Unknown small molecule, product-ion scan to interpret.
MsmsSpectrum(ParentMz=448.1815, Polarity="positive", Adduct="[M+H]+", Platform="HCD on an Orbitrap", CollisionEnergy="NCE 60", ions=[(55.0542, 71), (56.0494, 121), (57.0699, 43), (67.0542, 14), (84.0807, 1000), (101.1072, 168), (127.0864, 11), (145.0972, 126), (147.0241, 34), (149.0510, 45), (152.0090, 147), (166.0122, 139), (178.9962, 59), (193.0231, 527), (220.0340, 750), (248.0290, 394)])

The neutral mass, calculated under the [M+H]+ assumption, is 448.1815 - 1.0073 = 447.1742 Da.
A 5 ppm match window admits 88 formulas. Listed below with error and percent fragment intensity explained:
C14H26N9O6P -0.3 ppm, 99%
C21H26FN5O3S +0.4 ppm, 100%
C15H26ClN9O5 -0.7 ppm, 98%
C21H26FN5O3S is favoured by the fragmentation data (+0.4 ppm; RDBE 11).
Which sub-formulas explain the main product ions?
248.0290 C11H7FN3OS+, loss of C10H20N2O2
220.0340 C10H7FN3S+, loss of C11H20N2O3
145.0972 C6H13N2O2+, loss of C15H14FN3OS
101.1072 C5H13N2+, loss of C16H14FN3O3S
84.0807 C5H10N+, loss of C16H17FN4O3S; tetrahydropyridinium (piperidine type)
57.0699 C4H9+, loss of C17H18FN5O3S; butyl cation
56.0494 C3H6N+, loss of C18H21FN4O3S
55.0542 C4H7+, loss of C17H20FN5O3S
Fragmentation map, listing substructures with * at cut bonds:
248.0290 *C(c1cccc(F)c1)c1sc2ncnn2c1O
145.0972 *OC(=O)NC1CCN(*)CC1
101.1072 *NC1CCN(*)CC1
84.0807 *C1CCN(*)CC1
The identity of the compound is n1cnc2sc(C(c3cccc(F)c3)N3CCC(NC(=O)OC(C)(C)C)CC3)c(O)n12, formula C21H26FN5O3S.
Note: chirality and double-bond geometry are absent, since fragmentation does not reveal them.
